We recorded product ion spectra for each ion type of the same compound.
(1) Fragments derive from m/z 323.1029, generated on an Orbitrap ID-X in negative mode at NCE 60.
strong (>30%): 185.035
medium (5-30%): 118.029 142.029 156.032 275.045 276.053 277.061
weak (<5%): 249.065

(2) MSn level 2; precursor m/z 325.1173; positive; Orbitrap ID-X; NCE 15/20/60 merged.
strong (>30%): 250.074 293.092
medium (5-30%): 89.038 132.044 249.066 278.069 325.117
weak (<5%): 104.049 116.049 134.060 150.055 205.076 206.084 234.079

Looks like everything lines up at 324.1102 from 323.1029 as [M-H]-; 324.1100 from 325.1173 as [M+H]+ neutral.
- Predicted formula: C18H16N2O4
- Annotate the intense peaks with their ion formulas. from the [M-H]- precursor, 277.061 C16H9N2O3-; 276.053 C16H8N2O3-; 275.045 C16H7N2O3-; 185.035 C10H5N2O2-; 156.032 C9H4N2O-
- Translate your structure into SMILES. COC(=O)c1ncn(-c2ccc(OC)cc2)c1-c1ccccc1O
